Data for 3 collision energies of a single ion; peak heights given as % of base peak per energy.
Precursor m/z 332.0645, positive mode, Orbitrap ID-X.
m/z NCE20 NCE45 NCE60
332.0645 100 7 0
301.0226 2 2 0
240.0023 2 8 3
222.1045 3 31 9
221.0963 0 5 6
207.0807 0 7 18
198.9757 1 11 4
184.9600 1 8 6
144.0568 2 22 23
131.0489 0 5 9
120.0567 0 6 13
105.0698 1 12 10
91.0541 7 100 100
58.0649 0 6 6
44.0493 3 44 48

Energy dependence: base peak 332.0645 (C17H19BrNO+) at low CE -> 91.0541 (C7H7+) at high CE.
What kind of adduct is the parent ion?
[M+H]+
What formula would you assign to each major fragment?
222.1045 C16H14O+; 207.0807 C15H11O+; 198.9757 C8H8BrO+; 144.0568 C10H8O+; 120.0567 C8H8O+; 105.0698 C8H9+; 91.0541 C7H7+; 44.0493 C2H6N+
Elemental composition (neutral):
C17H18BrNO
Best-matching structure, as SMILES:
CN1CCc2cc(Br)c(O)cc2C(c2ccccc2)C1
